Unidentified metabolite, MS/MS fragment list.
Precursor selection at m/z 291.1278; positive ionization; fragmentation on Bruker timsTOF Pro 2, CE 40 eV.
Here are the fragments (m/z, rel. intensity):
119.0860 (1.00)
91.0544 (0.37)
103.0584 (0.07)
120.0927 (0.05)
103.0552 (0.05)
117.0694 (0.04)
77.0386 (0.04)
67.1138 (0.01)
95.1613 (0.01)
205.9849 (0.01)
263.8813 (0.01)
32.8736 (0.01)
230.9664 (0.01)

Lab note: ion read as [M+H]+, so M = 291.1278 - 1.0073 = 290.1205 Da.
Of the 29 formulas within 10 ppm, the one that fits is C14H18N4OS (+1.3 ppm, RDBE 8).
Which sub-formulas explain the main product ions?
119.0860 C9H11+, loss of C5H8N4OS
117.0694 C9H9+, loss of C5H10N4OS
103.0552 C8H7+, loss of C6H12N4OS
91.0544 C7H7+, loss of C7H12N4OS; benzyl/tropylium
77.0386 C6H5+, loss of C8H14N4OS; phenyl
Pieces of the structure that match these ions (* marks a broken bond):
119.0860 *Cc1cc(C)ccc1C
117.0694 *Cc1cc(C)ccc1C
103.0552 *c1cc(C)ccc1C
Compound: Cc1ccc(C)c(CSc2nnc(C)n2CC(N)=O)c1; Formula: C14H18N4OS
